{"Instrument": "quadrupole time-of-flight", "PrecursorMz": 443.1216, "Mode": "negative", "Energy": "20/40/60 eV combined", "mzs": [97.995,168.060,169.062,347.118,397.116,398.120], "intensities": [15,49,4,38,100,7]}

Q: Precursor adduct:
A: [M+HCOO]-
Q: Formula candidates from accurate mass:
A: C17H20F2N4O3S (+2.5 ppm), C19H21ClF2N2O3 (+6.3 ppm), C12H23N4O9P (+7.9 ppm); 173 CHNOPSFCl formulas within 10 ppm
Q: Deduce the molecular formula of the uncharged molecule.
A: C17H20F2N4O3S
Q: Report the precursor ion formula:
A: C18H21F2N4O5S-
Q: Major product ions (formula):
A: 397.116 C17H19F2N4O3S-, 347.118 C16H19N4O3S-, 168.060 C7H10N3S-, 97.995 C3H2N2S-
Q: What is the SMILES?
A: COc1ccc(CNC(=O)N2CCN(c3nccs3)CC2)c(OC(F)F)c1
